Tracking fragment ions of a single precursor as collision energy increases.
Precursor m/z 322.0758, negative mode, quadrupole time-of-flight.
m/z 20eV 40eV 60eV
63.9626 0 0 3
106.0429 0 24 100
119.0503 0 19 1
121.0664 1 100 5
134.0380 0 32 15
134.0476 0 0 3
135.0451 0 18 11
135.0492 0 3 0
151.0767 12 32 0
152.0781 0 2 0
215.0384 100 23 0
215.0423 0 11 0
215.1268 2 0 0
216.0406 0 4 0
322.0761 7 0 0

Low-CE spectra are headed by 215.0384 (C9H11O4S-); high-CE spectra are headed by 106.0429 (C7H6O-).
ADDUCT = [M-H]-
FRAGMENTS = 215.0423 C12H9NOS-; 215.0384 C9H11O4S-; 151.0767 C9H11O2-; 135.0451 C8H7O2-; 134.0380 C8H6O2-; 121.0664 C8H9O-; 119.0503 C8H7O-; 106.0429 C7H6O-
FORMULA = C15H17NO5S
SMILES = COc1cc(S(=O)(=O)Nc2ccccc2O)c(OC)cc1C
